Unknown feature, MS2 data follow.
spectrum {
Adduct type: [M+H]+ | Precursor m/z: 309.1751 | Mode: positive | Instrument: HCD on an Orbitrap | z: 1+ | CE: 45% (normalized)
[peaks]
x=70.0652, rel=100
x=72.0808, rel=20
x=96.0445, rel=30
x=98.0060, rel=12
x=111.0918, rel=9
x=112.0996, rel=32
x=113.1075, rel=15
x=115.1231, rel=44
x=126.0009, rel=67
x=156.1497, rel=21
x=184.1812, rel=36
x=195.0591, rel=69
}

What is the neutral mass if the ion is [M+H]+? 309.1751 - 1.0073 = 308.1678 Da.
Accurate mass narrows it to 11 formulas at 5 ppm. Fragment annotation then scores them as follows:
C12H25FN4O2S -1.3 ppm, 70%
C15H24N4OS +2.4 ppm, 100%
C13H29N2O2PS -3.0 ppm, 58%
C13H26FN2O3P +4.3 ppm, 55%
Taking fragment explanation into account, C15H24N4OS ranks highest (+2.4 ppm; RDBE 6).
What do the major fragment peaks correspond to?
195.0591 C9H11N2OS+, loss of C6H14N2
184.1812 C10H22N3+, loss of C5H3NOS
126.0009 C5H4NOS+, loss of C10H21N3
115.1231 C6H15N2+, loss of C9H10N2OS
112.0996 C6H12N2+, loss of C9H13N2OS
96.0445 C5H6NO+, loss of C10H19N3S
70.0652 C4H8N+, loss of C11H17N3OS; pyrrolinium (proline/pyrrolidine immonium)
The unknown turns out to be 1-[3-(4-ethylpiperazin-1-yl)pyrrolidin-1-yl]-2-(1,3-thiazol-5-yl)ethan-1-one; its formula is C15H24N4OS and its SMILES is CCN1CCN(C2CCN(C(=O)Cc3cncs3)C2)CC1.
